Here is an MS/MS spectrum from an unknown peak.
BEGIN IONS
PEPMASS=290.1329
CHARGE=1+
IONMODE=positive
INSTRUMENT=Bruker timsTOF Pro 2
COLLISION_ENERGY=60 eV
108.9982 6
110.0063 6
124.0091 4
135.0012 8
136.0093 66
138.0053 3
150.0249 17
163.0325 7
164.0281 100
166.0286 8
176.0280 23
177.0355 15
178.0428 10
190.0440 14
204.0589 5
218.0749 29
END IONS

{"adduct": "[M+H]+", "neutral_mass": "289.1249", "precursor_ion": "C15H20N3OS+", "fragments": "218.0749 C11H12N3S+, 190.0440 C9H8N3S+, 176.0280 C8H6N3S+, 164.0281 C7H6N3S+, 136.0093 C6H4N2S+", "formula": "C15H19N3OS", "rdbe": "8", "groups": "piperidine, thiophene, pyrimidine", "name": "4-cyclobutoxy-1-{thieno[2,3-d]pyrimidin-4-yl}piperidine", "smiles": "c1nc(N2CCC(OC3CCC3)CC2)c2ccsc2n1"}
